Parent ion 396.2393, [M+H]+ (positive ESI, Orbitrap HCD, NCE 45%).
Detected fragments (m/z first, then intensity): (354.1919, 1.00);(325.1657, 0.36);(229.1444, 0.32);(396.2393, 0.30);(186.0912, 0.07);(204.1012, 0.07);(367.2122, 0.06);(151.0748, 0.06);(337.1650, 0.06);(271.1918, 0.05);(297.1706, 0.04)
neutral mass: 395.2321
precursor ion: C22H30N5O2+
fragments: 354.1919 C19H24N5O2+, 325.1657 C18H21N4O2+, 229.1444 C13H17N4+, 204.1012 C12H14NO2+, 186.0912 C12H12NO+
neutral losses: C3H6 (propene) to 354.1919
formula: C22H29N5O2
rdbe: 11
groups: amide, lactam, aniline nitrogen, benzene ring, pyrrolidine, imidazole
smiles: CC(C)n1c(N2CC3CN(C(=O)C4CCC(=O)NC4)CC3C2)nc2ccccc21
